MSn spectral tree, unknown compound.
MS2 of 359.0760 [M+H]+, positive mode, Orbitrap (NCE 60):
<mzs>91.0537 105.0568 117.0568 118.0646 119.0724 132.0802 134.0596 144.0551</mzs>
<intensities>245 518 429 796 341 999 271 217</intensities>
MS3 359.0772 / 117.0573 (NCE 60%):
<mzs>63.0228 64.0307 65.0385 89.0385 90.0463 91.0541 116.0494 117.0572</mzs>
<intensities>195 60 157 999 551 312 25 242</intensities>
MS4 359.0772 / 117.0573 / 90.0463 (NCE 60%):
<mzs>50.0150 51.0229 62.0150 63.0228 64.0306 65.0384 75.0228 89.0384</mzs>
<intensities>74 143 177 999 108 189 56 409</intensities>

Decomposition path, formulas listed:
C16H15ClF3N2O2+, minus C8H8ClF3NO2 gives C8H7N+, minus CHN gives C7H6+
Based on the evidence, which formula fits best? C16H14ClF3N2O2. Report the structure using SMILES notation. FC(F)(F)c1cnc(Oc2ccc(N3CCOCC3)cc2)c(Cl)c1.
